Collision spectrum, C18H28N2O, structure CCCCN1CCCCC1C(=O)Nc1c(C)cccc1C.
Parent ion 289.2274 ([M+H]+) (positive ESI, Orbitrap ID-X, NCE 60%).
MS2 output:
56.049 3
57.070 3
84.080 22
98.096 21
140.143 100
